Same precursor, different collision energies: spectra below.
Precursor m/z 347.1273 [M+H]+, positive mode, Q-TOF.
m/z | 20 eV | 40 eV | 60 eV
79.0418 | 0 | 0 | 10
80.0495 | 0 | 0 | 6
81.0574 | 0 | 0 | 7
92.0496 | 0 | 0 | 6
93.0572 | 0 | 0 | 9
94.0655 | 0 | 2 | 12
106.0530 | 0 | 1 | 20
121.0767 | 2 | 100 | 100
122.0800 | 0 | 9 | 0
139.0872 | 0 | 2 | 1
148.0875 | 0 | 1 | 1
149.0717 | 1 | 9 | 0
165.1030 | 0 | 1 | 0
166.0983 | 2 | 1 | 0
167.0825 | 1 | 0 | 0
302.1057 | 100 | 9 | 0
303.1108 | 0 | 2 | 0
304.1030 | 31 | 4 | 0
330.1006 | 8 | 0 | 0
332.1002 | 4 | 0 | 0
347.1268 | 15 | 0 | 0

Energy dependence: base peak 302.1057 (C16H17ClN3O+) at low CE -> 121.0767 (C7H9N2+) at high CE.
{"fragments": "302.1057 C16H17ClN3O+; 121.0767 C7H9N2+; 106.0530 C6H6N2+", "formula": "C17H19ClN4O2", "smiles": "CN(C)c1ccnc(C(=O)NC(C)(C(N)=O)c2cccc(Cl)c2)c1"}
